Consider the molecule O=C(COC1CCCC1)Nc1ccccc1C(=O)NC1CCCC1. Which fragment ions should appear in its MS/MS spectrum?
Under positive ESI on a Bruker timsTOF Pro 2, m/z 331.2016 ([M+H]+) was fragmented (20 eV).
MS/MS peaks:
86.097 25
148.040 2
178.051 100
246.113 90
Collision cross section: 187.5
